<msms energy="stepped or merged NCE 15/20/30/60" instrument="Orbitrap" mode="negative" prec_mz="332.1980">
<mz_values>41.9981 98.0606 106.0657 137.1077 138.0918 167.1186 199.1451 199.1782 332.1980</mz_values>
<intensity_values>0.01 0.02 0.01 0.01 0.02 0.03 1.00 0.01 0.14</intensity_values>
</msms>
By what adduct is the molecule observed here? [M-H]-. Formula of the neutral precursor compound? C18H27N3O3. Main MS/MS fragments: 199.1451 C10H19N2O2-; 167.1186 C9H15N2O-. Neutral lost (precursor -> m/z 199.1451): C8H7NO. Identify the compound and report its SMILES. COCC(C)NC(=O)C1CCCN(C(=O)Nc2cccc(C)c2)C1.
